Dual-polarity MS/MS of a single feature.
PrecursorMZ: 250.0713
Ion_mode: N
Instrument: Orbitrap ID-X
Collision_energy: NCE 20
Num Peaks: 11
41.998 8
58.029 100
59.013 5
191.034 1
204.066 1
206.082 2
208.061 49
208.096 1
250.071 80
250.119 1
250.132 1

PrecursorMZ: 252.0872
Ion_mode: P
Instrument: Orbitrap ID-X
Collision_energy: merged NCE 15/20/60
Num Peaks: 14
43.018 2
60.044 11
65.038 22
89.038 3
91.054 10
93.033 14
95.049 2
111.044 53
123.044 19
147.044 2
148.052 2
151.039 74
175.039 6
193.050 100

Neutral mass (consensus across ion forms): 251.0786 from 250.0713 as [M-H]-; 251.0799 from 252.0872 as [M+H]+
Question: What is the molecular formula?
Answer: C12H13NO5
Question: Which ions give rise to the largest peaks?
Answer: from the [M-H]- precursor, 208.061 C10H10NO4-, 59.013 C2H3O2-, 58.029 C2H4NO-, 41.998 CNO-
Question: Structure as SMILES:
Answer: CC(=O)NC(CC(=O)O)c1ccc2c(c1)OCO2
